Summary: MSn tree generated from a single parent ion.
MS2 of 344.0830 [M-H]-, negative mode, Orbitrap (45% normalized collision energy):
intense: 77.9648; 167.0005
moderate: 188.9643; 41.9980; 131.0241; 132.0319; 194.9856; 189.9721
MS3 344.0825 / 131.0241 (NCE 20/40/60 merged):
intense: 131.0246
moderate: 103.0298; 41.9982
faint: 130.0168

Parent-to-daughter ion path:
C14H19ClN3O3S-, minus C7H16ClNO2S gives C7H3N2O-
Give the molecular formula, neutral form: C14H20ClN3O3S
Superclass/class: Benzenesulfonamides
Exam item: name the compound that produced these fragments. clopamide
In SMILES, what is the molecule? c1(Cl)ccc(C(=O)NN2C(C)CCCC2C)cc1S(N)(=O)=O
